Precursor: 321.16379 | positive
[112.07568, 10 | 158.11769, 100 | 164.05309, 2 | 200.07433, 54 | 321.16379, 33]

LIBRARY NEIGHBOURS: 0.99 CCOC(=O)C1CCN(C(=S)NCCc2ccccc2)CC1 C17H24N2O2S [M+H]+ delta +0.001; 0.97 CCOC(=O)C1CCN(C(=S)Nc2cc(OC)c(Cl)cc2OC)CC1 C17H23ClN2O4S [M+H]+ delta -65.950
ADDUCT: [M+H]+
CANDIDATE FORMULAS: C17H24N2O2S (+2.1 ppm), C12H19F3N6O (-2.3 ppm), C16H26ClFO3 (+3.3 ppm), C15H26FO4P (+3.9 ppm); 16 CHNOPSFCl formulas within 5 ppm
FORMULA: C17H24N2O2S
RDBE: 7
GROUPS: ester; aniline nitrogen; benzene ring; piperidine
SMILES: CCOC(=O)C1CCCN(C(=S)Nc2cc(C)cc(C)c2)C1
INSTRUMENT: Orbitrap ID-X
COLLISION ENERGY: 20% (normalized)
